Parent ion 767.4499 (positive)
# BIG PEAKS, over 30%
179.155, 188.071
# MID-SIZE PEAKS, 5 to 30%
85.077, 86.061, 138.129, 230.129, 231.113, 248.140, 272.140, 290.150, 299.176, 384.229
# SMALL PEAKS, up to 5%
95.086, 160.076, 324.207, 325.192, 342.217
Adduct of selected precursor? [2M+H]+
Which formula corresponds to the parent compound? C22H29N3O3
Annotate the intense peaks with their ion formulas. 384.229 C22H30N3O3+; 188.071 C11H10NO2+; 179.155 C11H19N2+
Hydrogen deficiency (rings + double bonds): 10
Compound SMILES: CC(=O)N1CCN(C(=O)c2ccc3c(c2)NC(=O)C3(C)C)CC12CCCCC2
MS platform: Bruker timsTOF Pro 2
Which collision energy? 60 eV
Collision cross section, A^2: 282.4
